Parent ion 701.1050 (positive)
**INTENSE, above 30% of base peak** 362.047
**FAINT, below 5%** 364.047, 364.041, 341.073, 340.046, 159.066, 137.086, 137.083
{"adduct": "[2M+Na]+", "formula": "C15H14FNO5S", "smiles": "O=C(O)c1cc(F)cc(S(=O)(=O)N(CCO)c2ccccc2)c1", "instrument": "Bruker timsTOF Pro 2", "collision_energy": "20/40/60 eV combined", "ccs": "256.6"}
